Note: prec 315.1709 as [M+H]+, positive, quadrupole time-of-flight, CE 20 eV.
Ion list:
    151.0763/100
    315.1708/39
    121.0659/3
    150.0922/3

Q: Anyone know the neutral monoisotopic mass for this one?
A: 314.1630
Q: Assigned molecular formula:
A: C18H22N2O3
Q: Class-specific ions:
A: 121.0659 = methoxybenzyl
Q: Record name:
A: (2R,3S)-N-[(2,4-dimethoxyphenyl)methyl]-2-(pyridin-3-yl)oxolan-3-amine
Q: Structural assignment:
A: COc1ccc(CNC2CCOC2c2cccnc2)c(OC)c1
